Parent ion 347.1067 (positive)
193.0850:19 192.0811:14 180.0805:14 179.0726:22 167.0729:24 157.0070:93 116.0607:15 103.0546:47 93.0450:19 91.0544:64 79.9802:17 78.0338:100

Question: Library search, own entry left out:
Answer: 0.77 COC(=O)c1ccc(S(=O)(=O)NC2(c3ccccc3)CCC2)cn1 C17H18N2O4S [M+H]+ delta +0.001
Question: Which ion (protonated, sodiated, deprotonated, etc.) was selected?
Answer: [M+H]+
Question: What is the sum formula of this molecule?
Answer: C17H18N2O4S
Question: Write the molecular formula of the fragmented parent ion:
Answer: C17H19N2O4S+
Question: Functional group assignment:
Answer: ester; methoxy; sulfonamide; benzene ring; pyridine
Question: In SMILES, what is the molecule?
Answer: COC(=O)c1ccc(S(=O)(=O)NCC2(c3ccccc3)CC2)cn1
Question: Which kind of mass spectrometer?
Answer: Bruker timsTOF Pro 2
Question: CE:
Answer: 60 eV
Question: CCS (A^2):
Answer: 173.2
